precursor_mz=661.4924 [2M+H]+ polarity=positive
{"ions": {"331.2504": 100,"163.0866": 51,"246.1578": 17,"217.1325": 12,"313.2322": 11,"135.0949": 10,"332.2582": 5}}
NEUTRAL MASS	330.2420
FORMULA	C19H30N4O
SMILES	O=C(Cc1cnn2c1CCCC2)N1CCC(N2CCCCC2)CC1
INSTRUMENT	Bruker timsTOF Pro 2
COLLISION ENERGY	60 eV
CCS	260.5
